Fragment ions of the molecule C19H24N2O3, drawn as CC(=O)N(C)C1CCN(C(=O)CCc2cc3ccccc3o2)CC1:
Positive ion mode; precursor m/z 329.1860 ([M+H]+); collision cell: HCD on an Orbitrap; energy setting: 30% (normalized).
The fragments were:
high, > 30 %: 84.081,157.133
mid, 5–30 %: 56.049,131.049,256.133,287.176,329.186
low, ≤ 5 %: 55.054,214.086
